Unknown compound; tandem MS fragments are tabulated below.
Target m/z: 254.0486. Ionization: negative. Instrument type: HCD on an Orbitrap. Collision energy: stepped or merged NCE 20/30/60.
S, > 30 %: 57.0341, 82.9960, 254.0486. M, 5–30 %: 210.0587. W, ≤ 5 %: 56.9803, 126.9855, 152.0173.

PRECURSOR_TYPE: [M-H]-. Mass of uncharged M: 255.0565. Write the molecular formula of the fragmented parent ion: C11H12NO4S-. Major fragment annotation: 210.0587 C10H12NO2S-; 82.9960 C4H3S-; 57.0341 C3H5O-. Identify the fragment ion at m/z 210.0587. C10H12NO2S-. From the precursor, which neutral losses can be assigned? CO2 (carbon dioxide) to 210.0587. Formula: C11H13NO4S. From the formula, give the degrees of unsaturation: 6. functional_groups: carboxylic acid, amide, morpholine, thiophene. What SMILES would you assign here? O=C(O)CC1COCCN1C(=O)c1ccsc1.
